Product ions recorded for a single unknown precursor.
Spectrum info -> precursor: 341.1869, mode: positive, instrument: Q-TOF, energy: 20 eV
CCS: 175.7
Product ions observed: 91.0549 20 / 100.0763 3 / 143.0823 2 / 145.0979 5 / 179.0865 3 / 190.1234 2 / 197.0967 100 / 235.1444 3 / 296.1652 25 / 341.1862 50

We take [M+H]+, so the intact neutral weighs 341.1869 - 1.0073 = 340.1796 Da.
The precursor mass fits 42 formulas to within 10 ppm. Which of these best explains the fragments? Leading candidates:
C11H26FN6O3P +2.4 ppm, 88%
C20H24N2O3 +2.7 ppm, 100%
C10H22F2N8O3 +3.9 ppm, 88%
C13H21FN8O2 +7.3 ppm, 100%
Candidate C20H24N2O3 preferred (+2.7 ppm, RDBE 10); candidates such as C13H21FN8O2 achieve the same coverage only with more heteroatom kinds.
Product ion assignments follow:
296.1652 C19H22NO2+, loss of formamide (or NH3 + CO) (CH3NO)
197.0967 C14H13O+, loss of C6H12N2O2
145.0979 C6H13N2O2+, loss of C14H12O
91.0549 C7H7+, loss of C13H18N2O3; benzyl/tropylium
Formula C20H24N2O3 - structure COC1CC(C(N)=O)N(Cc2ccccc2OCc2ccccc2)C1.
